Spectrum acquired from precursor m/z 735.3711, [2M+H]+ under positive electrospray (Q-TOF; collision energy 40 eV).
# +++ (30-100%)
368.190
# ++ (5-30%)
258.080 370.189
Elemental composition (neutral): C19H29NO4S. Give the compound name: N-(4,4-dimethylcyclohexyl)-4-(2-methoxyethanesulfonyl)-N-methylbenzamide. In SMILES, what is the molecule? COCCS(=O)(=O)c1ccc(C(=O)N(C)C2CCC(C)(C)CC2)cc1.
